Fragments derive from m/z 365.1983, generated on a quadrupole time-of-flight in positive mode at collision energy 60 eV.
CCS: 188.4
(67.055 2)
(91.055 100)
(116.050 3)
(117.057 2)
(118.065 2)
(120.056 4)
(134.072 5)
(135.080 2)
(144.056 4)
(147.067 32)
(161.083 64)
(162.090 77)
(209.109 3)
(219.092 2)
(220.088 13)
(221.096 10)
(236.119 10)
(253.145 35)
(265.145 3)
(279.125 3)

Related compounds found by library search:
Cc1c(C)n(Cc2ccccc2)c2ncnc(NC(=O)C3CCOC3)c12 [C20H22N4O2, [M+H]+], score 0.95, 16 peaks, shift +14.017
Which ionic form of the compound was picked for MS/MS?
[M+H]+
Possible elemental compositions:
C15H29ClF4N2O (+1.6 ppm), C21H24N4O2 (+3.0 ppm), C20H28O6 (+6.7 ppm), C14H29N4O5P (+9.5 ppm); 46 CHNOPSFCl formulas within 10 ppm
Elemental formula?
C21H24N4O2
Write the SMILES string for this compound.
Cc1c(C)c2c(NC(=O)C3CCCOC3)ncnc2n1Cc1ccccc1
